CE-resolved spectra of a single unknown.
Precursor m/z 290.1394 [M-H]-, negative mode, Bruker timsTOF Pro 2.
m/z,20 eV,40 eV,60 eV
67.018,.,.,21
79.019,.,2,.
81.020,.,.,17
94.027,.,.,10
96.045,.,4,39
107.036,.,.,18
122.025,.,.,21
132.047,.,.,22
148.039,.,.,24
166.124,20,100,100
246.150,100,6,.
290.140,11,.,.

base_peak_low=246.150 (C15H20NO2-); base_peak_high=166.124 (C10H16NO-)
{"fragments": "246.150 C15H20NO2-, 166.124 C10H16NO-, 148.039 C8H6NO2-, 132.047 C8H6NO-, 122.025 C6H4NO2-, 96.045 C5H6NO-, 67.018 C4H3O-", "formula": "C16H21NO4", "smiles": "O=C(O)c1occc1CNC(=O)C1CC1C1CCCCC1"}
